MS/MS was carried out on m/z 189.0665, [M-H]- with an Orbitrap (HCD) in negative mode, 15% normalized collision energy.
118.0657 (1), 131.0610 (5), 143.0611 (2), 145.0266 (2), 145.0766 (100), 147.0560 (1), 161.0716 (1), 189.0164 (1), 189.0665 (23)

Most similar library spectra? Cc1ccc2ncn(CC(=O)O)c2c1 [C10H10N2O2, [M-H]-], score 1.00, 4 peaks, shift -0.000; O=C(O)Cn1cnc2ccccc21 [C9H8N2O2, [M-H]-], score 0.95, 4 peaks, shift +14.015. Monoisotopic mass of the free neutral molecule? 190.0742. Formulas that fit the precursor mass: C5H11ClN6 (+2.1 ppm), C10H10N2O2 (-2.4 ppm), C5H10F4N2O (+4.5 ppm). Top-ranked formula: C10H10N2O2. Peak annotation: 145.0766 C9H9N2-, 131.0610 C8H7N2-. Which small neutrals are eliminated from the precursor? CO2 (carbon dioxide) to 145.0766. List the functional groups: carboxylic acid, benzene ring, imidazole. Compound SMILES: Cc1ccc2c(c1)ncn2CC(=O)O.
